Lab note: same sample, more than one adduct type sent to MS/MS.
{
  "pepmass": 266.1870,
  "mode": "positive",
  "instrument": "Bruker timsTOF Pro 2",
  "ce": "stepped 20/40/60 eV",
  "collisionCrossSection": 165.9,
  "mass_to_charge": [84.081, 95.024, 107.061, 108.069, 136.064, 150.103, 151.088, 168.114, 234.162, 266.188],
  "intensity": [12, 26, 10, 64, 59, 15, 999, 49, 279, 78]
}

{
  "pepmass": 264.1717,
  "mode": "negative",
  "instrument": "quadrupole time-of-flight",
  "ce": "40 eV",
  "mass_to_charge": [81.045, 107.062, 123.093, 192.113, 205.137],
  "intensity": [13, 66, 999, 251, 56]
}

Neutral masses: 265.1797 from 266.1870 as [M+H]+; 265.1790 from 264.1717 as [M-H]-.
formula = C14H23N3O2
fragments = from the [M-H]- precursor, 205.137 C12H17N2O-, 192.113 C10H14N3O-, 123.093 C7H11N2-, 107.062 C6H7N2-
smiles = COCC1CCC1NC(=O)c1cc(C(C)(C)C)n[nH]1
